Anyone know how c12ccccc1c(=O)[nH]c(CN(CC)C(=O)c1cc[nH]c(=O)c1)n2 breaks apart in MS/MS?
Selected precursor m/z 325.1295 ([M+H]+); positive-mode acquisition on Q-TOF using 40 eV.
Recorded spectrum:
66.035:7[C4H4N+] 67.019:3[C4H3O+] 94.029:71[C5H4NO+] 122.024:100[C6H4NO2+] 129.046:6[C8H5N2+] 130.029:3[C8H4NO+] 132.045:4 147.056:10[C8H7N2O+] 159.056:5[C9H7N2O+] 174.067:17[C9H8N3O+] 202.098:3[C11H12N3O+] 203.105:3 307.119:4[C17H15N4O2+]
